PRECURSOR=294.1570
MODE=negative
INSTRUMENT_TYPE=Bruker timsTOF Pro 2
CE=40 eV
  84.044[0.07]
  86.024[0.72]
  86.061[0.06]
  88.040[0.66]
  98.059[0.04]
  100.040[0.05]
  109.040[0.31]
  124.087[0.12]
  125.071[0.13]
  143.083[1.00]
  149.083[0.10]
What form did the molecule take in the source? [M-H]-
Determine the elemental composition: C13H21N5O3
Annotated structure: C(=O)(Nc1cc(CC)nn1C)N1CCOC(C(=O)NC)C1
